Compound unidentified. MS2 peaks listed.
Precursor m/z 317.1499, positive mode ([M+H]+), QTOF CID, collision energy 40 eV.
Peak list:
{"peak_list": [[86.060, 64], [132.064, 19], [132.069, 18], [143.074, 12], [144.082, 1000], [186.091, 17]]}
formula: C17H20N2O4
smiles: C1(C(=O)O)CN(C(=O)CCc2c[nH]c3c(C)cccc23)CCO1
name: 4-[3-(7-methyl-1H-indol-3-yl)propanoyl]morpholine-2-carboxylic acid
